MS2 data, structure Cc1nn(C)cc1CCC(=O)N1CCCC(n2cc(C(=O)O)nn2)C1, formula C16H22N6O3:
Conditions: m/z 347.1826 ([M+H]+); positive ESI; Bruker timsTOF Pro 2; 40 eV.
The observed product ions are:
(151.0871 14%) [C8H11N2O+], (109.0765 42%) [C6H9N2+], (84.0815 100%) [C5H10N+]
